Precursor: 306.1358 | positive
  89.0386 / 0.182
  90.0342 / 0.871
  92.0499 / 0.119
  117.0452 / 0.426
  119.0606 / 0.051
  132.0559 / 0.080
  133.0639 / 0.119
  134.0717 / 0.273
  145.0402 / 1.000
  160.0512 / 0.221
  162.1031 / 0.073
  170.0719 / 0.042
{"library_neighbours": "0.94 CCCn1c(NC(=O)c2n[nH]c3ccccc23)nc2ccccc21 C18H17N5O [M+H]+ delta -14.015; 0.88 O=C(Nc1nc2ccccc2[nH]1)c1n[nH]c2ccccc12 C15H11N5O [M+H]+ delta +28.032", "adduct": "[M+H]+", "formula": "C17H15N5O", "smiles": "CCn1c(NC(=O)c2n[nH]c3ccccc23)nc2ccccc21", "instrument": "Bruker timsTOF Pro 2", "collision_energy": "60 eV", "ccs": "171.2"}
